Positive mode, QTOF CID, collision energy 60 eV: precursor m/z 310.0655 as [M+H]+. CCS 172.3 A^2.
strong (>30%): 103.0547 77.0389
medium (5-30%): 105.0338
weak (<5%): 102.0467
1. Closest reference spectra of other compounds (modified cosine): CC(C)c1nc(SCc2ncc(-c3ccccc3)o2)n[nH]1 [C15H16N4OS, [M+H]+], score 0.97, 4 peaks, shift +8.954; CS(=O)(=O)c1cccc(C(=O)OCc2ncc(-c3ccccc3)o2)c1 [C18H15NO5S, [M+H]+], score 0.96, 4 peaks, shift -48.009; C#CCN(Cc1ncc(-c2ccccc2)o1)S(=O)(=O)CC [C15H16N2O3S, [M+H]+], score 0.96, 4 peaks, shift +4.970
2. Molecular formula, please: C16H11N3O2S
3. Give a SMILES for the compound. c1cc2ncn(Cc3ncc(-c4ccccc4)o3)c(=O)c2s1
